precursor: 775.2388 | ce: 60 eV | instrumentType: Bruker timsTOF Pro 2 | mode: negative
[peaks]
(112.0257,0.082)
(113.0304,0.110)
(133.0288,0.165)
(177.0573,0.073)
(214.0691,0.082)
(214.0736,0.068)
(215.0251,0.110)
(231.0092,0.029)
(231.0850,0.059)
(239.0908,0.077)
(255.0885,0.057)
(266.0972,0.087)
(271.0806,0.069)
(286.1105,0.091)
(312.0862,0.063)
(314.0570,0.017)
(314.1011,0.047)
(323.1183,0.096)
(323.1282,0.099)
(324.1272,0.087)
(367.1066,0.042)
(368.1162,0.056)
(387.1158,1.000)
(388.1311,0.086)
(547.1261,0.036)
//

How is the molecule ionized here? [2M-H]-. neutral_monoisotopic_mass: 388.1235. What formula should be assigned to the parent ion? C40H35F4N4O8-. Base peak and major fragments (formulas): 387.1158 C20H17F2N2O4-. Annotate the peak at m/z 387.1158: C20H17F2N2O4-. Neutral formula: C20H18F2N2O4. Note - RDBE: 12. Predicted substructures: lactone; amide; benzene ring. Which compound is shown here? 2-(N-{[4-(difluoromethyl)phenyl]methyl}-1-(2-oxo-2,3-dihydro-1-benzofuran-7-yl)formamido)-N-methylacetamide. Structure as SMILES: CNC(=O)CN(Cc1ccc(C(F)F)cc1)C(=O)c1cccc2c1OC(=O)C2.
